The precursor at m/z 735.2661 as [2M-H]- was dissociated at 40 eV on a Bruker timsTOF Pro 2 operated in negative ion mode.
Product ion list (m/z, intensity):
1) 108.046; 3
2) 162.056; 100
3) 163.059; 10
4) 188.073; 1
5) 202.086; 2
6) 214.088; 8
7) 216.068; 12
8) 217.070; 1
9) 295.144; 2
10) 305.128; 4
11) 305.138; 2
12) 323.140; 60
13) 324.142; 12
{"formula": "C20H20N2O5", "smiles": "N1(CCC(=O)NC(C(=O)O)c2ccccc2)C(=O)C(C)Oc2ccccc21"}
